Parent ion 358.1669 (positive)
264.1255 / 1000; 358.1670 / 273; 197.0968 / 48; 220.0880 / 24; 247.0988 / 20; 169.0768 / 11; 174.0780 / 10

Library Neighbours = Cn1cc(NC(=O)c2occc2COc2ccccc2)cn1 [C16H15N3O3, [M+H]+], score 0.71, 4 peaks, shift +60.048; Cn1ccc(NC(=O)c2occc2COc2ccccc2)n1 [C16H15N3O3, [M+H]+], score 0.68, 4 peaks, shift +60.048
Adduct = [M+H]+
Formula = C21H19N5O
Fragments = 264.1255 C15H14N5+; 197.0968 C14H13O+
Smiles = c1ccc(OCc2cccc(CNc3cncc(-n4cccn4)n3)c2)cc1
Name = N-{[3-(phenoxymethyl)phenyl]methyl}-6-(1H-pyrazol-1-yl)pyrazin-2-amine
Instrument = Bruker timsTOF Pro 2
Collision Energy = 20 eV
Ccs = 181.3
